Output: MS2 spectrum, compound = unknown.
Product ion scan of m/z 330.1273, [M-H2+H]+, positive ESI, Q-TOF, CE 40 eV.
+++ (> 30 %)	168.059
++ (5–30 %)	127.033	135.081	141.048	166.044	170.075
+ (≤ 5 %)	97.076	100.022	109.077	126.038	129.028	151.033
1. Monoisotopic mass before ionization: 331.1354
2. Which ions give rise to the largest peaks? 170.075 C7H12N3S+; 168.059 C7H10N3S+; 166.044 C7H8N3S+; 141.048 C6H9N2S+; 135.081 C9H11O+; 127.033 C5H7N2S+; 126.038 C6H8NS+
3. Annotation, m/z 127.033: C5H7N2S+
4. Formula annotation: C17H21N3O2S
5. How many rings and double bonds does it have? 9
6. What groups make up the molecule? amide; methoxy; tertiary amine; benzene ring; thiazole
7. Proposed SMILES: COc1cc(CC(=O)Nc2nc3c(s2)CN(C)CC3)ccc1C
8. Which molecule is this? 2-(3-methoxy-4-methylphenyl)-N-{5-methyl-4H,5H,6H,7H-[1,3]thiazolo[5,4-c]pyridin-2-yl}acetamide
